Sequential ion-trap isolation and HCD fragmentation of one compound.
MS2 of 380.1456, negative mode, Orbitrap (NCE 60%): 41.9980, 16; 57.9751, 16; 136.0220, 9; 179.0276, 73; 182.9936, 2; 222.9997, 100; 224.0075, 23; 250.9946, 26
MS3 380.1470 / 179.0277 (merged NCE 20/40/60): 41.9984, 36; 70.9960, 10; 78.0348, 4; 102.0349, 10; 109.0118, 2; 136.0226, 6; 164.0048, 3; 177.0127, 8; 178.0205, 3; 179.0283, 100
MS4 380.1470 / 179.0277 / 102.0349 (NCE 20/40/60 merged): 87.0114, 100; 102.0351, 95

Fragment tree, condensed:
C18H26N3O2S2-, minus C10H19NOS gives C8H7N2OS-
{"adduct": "[M-H]-", "formula": "C18H27N3O2S2", "smiles": "CCCCN(CCCC)C(=O)CSc1nc2sc(C)c(C)c2c(=O)[nH]1"}
